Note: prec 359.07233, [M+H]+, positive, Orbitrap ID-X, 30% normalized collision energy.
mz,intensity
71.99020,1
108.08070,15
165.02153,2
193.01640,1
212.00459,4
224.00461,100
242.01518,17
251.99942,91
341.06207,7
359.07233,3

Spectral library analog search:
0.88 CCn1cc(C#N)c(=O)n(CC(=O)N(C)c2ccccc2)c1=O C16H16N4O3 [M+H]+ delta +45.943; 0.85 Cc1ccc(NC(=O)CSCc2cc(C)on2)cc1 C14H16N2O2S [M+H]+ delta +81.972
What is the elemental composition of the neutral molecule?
C17H15ClN4OS
Ion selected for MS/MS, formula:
C17H16ClN4OS+
Q: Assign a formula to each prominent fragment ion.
341.06207 C17H14ClN4S+; 251.99942 C10H7ClN3OS+; 224.00461 C9H7ClN3S+; 212.00459 C8H7ClN3S+; 108.08070 C7H10N+
Which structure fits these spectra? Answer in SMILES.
Cc1ccccc1NC(=O)CSc1n[nH]c(-c2ccc(Cl)cc2)n1
